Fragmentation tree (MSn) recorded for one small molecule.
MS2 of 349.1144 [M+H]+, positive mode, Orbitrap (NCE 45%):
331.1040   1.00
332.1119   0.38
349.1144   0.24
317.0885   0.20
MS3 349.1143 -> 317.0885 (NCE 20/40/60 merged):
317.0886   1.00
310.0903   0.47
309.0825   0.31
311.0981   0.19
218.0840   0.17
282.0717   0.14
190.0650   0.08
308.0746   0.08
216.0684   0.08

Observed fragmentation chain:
C21H15F2N2O+ -(CH4O)-> C20H11F2N2+
Question: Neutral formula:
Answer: C21H14F2N2O
Question: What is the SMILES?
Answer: Cc1ccccc1-c1c2nccc(-c3ccc(F)cc3F)c2cc[n+]1[O-]
Question: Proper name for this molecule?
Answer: p38 MAPK-IN-1
